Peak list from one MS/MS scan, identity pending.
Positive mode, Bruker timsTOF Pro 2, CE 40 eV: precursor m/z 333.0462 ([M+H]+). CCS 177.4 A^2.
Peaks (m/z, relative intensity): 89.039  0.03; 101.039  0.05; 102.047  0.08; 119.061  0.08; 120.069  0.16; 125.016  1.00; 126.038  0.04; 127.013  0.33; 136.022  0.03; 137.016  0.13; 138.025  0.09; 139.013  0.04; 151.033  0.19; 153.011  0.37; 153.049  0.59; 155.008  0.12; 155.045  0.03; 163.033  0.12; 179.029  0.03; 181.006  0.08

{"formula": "C16H13ClN2O2S", "smiles": "Cc1sc(NC(=O)C2Cc3cc(Cl)ccc3O2)c(C#N)c1C"}
